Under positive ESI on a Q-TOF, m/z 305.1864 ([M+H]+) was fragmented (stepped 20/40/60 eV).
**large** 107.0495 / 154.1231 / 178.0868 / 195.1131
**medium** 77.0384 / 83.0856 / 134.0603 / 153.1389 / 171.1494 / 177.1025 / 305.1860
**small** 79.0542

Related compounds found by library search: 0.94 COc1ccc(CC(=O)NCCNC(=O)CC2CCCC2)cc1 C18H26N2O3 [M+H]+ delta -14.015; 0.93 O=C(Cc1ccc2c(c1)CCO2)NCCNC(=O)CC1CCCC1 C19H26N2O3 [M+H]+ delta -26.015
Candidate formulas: C10H24N8OS (-0.8 ppm), C17H24N2O3 (+1.4 ppm), C15H26F2N2S (+2.1 ppm), C15H29O4P (-4.0 ppm), C11H25N6O2P (+4.8 ppm); 15 CHNOPSFCl formulas within 10 ppm
Best-fit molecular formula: C17H24N2O3
Parent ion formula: C17H25N2O3+
Proposed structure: C(C(=O)NCCNC(=O)CC1CCCC1)c1cccc(O)c1
